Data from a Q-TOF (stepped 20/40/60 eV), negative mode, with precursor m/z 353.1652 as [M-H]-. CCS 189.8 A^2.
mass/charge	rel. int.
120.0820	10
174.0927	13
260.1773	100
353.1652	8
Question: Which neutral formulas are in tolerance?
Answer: C16H26N4O3S (-0.2 ppm), C15H30O7S (+3.5 ppm), C17H27N2O4P (+4.6 ppm), C23H27ClO (-7.2 ppm); 52 CHNOPSFCl formulas within 10 ppm
Question: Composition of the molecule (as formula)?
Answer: C16H26N4O3S
Question: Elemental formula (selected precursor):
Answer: C16H25N4O3S-
Question: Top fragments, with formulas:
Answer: 260.1773 C15H22N3O-; 174.0927 C11H12NO-; 120.0820 C8H10N-
Question: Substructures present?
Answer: amide; tertiary amine; sulfonamide; benzene ring; piperazine
Question: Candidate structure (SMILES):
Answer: CCc1ccc(NC(=O)C(C)N2CCN(S(=O)(=O)NC)CC2)cc1
